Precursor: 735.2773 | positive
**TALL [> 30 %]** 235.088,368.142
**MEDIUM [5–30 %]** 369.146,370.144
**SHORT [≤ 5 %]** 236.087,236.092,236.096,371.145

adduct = [2M+H]+
formula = C20H21N3O2S
smiles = Cc1nc2cc(C(=O)NCC3(S(C)=O)CC3)ccc2n1-c1ccccc1
name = N-[(1-methanesulfinylcyclopropyl)methyl]-2-methyl-1-phenyl-1H-1,3-benzodiazole-5-carboxamide
instrument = Bruker timsTOF Pro 2
collision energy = 40 eV
ccs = 256.6
